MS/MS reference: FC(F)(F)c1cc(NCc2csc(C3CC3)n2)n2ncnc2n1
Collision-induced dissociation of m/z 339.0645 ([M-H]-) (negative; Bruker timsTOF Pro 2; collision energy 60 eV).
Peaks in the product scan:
> 30 %	132.032 [C5H2N5-], 147.005, 174.017, 202.035 [C6H3F3N5-]
5–30 %	83.037, 126.002, 134.015, 154.021, 160.013, 170.984, 180.012, 187.025 [C6H2F3N4-], 200.019 [C6HF3N5-], 201.039, 218.996
